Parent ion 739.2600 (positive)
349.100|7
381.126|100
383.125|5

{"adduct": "[2M+Na]+", "formula": "C19H22N2O3S", "instrument": "Bruker timsTOF Pro 2", "collision_energy": "60 eV", "ccs": "264.9"}
